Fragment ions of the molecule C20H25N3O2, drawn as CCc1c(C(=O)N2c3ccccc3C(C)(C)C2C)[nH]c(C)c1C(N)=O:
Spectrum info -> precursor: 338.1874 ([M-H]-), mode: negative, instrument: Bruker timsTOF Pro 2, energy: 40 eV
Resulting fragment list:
108.082: 9% = C7H10N-; 134.061: 30% = C8H8NO-; 151.087: 8% = C8H11N2O-; 158.097: 7% = C11H12N-; 160.113: 100% = C11H14N-; 177.067: 51% = C9H9N2O2-; 295.182: 15% = C19H23N2O-; 338.189: 40% = C20H24N3O2-
Ion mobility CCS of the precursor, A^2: 187.4
